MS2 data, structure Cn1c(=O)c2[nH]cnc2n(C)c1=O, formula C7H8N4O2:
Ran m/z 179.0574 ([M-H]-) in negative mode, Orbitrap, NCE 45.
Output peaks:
164.033; 999 | 122.035; 733 | 94.040; 266 | 179.057; 236 | 135.007; 218 | 135.031; 143 | 79.017; 141 | 65.998; 77
